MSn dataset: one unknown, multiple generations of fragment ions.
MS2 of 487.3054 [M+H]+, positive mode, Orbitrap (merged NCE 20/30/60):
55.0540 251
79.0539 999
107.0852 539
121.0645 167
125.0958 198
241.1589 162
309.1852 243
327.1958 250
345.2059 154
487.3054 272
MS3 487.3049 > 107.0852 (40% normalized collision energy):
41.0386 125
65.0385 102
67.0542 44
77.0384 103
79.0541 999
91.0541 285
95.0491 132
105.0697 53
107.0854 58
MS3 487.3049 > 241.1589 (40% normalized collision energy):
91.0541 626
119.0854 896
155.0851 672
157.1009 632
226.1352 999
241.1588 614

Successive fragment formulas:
C29H43O6+ -(C21H32O6)-> C8H11+
C29H43O6+ -(C12H22O5)-> C17H21O+
FORMULA	C29H42O6
SMILES	CC12CCC(=O)C=C1CCC1C2C(O)CC2(C)C1CCC2(O)C(=O)COC(=O)CCC1CCCC1
NAME	Hydrocortisone cypionate
